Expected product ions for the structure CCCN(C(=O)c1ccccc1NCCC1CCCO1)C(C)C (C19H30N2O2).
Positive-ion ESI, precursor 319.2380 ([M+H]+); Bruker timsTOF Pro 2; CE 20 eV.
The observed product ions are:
218.118 1.000, 148.076 0.275
134.060 0.249, 71.049 0.229
319.239 0.106, 97.065 0.056
130.066 0.032, 85.065 0.027
